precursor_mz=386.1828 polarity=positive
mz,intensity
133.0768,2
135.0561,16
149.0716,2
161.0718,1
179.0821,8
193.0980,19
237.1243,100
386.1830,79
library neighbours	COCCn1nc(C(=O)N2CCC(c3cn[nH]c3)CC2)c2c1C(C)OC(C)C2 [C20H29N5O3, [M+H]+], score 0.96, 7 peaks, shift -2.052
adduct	[M+H]+
formula	C19H23N5O4
rdbe	11
smiles	COCCn1nc(C(=O)N2CC(=O)Nc3cnccc32)c2c1C(C)OC(C)C2
instrument	Bruker timsTOF Pro 2
collision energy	20/40/60 eV combined
ccs	198.4
